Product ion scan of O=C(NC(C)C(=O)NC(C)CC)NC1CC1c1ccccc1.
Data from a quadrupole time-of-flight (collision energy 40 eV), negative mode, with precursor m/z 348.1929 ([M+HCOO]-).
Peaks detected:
126.0936 5.2% (C7H12NO-); 143.1187 71.6% (C7H15N2O-); 154.0743 8.0% (C7H10N2O2-); 169.0978 100.0% (C8H13N2O2-)
Ion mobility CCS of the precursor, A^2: 189.7
